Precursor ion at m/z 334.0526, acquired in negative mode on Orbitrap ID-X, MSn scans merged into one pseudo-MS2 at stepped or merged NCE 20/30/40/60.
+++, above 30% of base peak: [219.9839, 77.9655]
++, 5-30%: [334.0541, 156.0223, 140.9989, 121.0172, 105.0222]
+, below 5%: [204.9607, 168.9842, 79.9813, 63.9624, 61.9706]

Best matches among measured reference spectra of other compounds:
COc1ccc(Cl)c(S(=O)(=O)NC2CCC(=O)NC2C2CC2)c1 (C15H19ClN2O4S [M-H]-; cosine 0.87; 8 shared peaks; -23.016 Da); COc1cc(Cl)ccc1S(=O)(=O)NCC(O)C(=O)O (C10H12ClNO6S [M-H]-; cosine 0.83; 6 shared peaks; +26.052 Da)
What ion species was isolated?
[M-H]-
Possible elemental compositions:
C13H18ClNO5S (+1.4 ppm), C7H10F5N7OS (+3.3 ppm), C10H17Cl2F2N3O3 (-4.9 ppm); 45 CHNOPSFCl formulas within 5 ppm
Q: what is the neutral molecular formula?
C13H18ClNO5S
MS2 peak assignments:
219.9839 C7H7ClNO3S-, 79.9813 H2NO2S-, 77.9655 NO2S-
Substructures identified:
carboxylic acid, methoxy, sulfonamide, benzene ring, aryl chloride
So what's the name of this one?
2-[(2-chloro-5-methoxybenzenesulfonamido)methyl]-3-methylbutanoic acid
In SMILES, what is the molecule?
COc1ccc(Cl)c(S(=O)(=O)NCC(C(=O)O)C(C)C)c1
